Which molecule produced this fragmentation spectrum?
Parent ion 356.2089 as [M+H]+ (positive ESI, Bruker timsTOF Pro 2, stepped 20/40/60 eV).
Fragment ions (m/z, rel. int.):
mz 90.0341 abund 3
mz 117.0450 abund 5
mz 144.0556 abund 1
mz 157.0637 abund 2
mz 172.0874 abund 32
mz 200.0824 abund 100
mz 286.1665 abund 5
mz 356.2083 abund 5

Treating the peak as [M+H]+ leaves a neutral of 356.2089 - 1.0073 = 355.2016 Da.
Of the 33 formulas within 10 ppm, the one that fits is C19H25N5O2 (+2.2 ppm, RDBE 10).
Assign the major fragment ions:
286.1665 C15H20N5O+, loss of C4H6O
200.0824 C11H10N3O+, loss of C8H16N2O
172.0874 C10H10N3+, loss of C9H16N2O2
90.0341 C6H4N+, loss of C13H22N4O2
Product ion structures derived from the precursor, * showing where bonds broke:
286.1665 *N1CCN(C(=O)c2ccc(-c3n[nH]c(CC)n3)cc2)CC1
200.0824 *C(=O)c1ccc(-c2n[nH]c(CC)n2)cc1
172.0874 *c1ccc(-c2n[nH]c(CC)n2)cc1
The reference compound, CCc1nc(-c2ccc(C(=O)N3CCN(C(=O)C(C)C)CC3)cc2)n[nH]1, has the formula C19H25N5O2.
